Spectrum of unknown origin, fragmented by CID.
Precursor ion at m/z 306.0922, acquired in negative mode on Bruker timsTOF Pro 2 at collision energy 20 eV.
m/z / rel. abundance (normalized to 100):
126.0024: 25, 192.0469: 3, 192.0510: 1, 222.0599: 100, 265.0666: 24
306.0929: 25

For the [M-H]- case the neutral comes to 306.0922 + 1.0073 = 307.0995 Da.
Neutral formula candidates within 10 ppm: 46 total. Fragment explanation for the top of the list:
C12H11F2N7O +0.5 ppm, 100%
C14H17N3O3S +1.3 ppm, 98%
C11H18FN3O4S -2.4 ppm, 100%
C12H22NO4PS -4.0 ppm, 100%
C9H18ClN7OS +4.1 ppm, 100%
Fragment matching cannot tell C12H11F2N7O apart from C14H17N3O3S; the correct formula is C14H17N3O3S (+1.3 ppm, RDBE 8).
Peak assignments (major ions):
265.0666 C12H13N2O3S-, loss of acetonitrile (C2H3N)
222.0599 C11H12NO2S-, loss of C3H4N2O
126.0024 C5H4NOS-, loss of C9H12N2O2
Substructure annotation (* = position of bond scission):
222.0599 *C(NC(=O)c1ccsc1)C1CCOCC1
126.0024 *NC(=O)c1ccsc1
Identified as Cc1noc(C(NC(=O)c2ccsc2)C2CCOCC2)n1 (molecular formula C14H17N3O3S).
